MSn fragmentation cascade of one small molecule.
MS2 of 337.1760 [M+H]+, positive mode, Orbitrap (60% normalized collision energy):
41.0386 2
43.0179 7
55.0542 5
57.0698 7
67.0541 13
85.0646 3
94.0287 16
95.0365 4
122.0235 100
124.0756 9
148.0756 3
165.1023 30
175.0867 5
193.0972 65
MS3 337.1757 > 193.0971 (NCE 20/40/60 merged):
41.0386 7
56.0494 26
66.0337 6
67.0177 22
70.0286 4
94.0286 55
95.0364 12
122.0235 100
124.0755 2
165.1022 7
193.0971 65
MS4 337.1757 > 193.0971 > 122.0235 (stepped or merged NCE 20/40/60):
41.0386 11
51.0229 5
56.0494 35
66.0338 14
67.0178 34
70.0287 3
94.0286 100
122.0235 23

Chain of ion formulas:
C17H25N2O5+ -(C7H12O3)-> C10H13N2O2+ -(C4H9N)-> C6H4NO2+
Neutral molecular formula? C17H24N2O5. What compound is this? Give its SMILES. COC(=O)C(NC(=O)c1ccnc(OC2CCOCC2)c1)C(C)C.
